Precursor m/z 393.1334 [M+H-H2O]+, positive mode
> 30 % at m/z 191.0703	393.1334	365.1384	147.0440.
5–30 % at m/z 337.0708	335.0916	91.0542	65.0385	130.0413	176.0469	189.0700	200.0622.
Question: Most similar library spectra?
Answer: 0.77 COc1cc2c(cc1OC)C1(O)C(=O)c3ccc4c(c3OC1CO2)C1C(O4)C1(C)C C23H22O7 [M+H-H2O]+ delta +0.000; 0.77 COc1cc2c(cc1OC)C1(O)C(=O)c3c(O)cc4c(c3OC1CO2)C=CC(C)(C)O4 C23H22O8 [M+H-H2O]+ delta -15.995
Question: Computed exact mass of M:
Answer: 410.1366
Question: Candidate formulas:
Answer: C19H18F4N4O2 (+0.2 ppm), C23H22O7 (+0.3 ppm), C12H26F3N4O4PS (+0.6 ppm); 97 CHNOPSFCl formulas within 5 ppm
Question: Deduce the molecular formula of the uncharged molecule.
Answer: C23H22O7
Question: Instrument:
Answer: Orbitrap ID-X, MSn scans merged into one pseudo-MS2
Question: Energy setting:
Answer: NCE 20/40/45/60 merged
